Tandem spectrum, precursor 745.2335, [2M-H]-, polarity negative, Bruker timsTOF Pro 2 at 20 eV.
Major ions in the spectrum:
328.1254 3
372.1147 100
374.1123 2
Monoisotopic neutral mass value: 373.1209. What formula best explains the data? C17H19N5O3S.
